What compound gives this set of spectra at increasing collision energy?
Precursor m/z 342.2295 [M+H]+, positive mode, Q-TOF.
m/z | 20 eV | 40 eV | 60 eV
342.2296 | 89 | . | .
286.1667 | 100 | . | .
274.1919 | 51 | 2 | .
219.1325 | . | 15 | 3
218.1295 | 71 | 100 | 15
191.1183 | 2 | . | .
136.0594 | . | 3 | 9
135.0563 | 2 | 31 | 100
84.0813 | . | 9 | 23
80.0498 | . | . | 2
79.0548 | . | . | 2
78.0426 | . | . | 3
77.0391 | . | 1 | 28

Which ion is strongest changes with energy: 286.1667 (C15H20N5O+) at the low end, 135.0563 (C7H7N2O+) at the high end.
{"fragments": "286.1667 C15H20N5O+, 274.1919 C16H24N3O+, 218.1295 C12H16N3O+, 135.0563 C7H7N2O+, 84.0813 C5H10N+", "formula": "C19H27N5O", "smiles": "CC(C)(C)n1nc(C(=O)N2CCCC2Cn2cccn2)cc1C1CC1", "name": "1-tert-butyl-5-cyclopropyl-3-{2-[(1H-pyrazol-1-yl)methyl]pyrrolidine-1-carbonyl}-1H-pyrazole"}
